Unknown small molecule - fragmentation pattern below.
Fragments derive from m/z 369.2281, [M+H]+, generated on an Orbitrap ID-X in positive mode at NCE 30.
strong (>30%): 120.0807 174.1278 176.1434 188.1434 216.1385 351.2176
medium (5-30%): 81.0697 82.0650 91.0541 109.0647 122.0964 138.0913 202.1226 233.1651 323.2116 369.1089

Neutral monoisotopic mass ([M+H]+): 369.2281 - 1.0073 = 368.2208 Da
The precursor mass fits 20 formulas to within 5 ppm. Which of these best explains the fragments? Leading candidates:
C11H26F2N10O2 0.0 ppm, 87%
C21H28N4O2 -1.1 ppm, 100%
C14H25FN10O +3.1 ppm, 78%
C18H29FN4O3 -4.2 ppm, 78%
Most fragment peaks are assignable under C21H28N4O2, so it is kept (-1.1 ppm, RDBE 10).
Peak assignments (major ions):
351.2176 C21H27N4O+, loss of water (H2O)
216.1385 C14H18NO+, loss of C7H11N3O
188.1434 C13H18N+, loss of C8H11N3O2
176.1434 C12H18N+, loss of C9H11N3O2
174.1278 C12H16N+, loss of C9H13N3O2
122.0964 C8H12N+, loss of C13H17N3O2
120.0807 C8H10N+, loss of C13H19N3O2
Give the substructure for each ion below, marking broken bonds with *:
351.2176 *C1(Cc2cn(CC(=O)N3CCC(Cc4ccccc4)CC3)nn2)CCC1
216.1385 *CC(=O)N1CCC(Cc2ccccc2)CC1
176.1434 *N1CCC(Cc2ccccc2)CC1
174.1278 *N1CCC(Cc2ccccc2)CC1
Identified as O=C(Cn1cc(CC2(O)CCC2)nn1)N1CCC(Cc2ccccc2)CC1 (molecular formula C21H28N4O2).
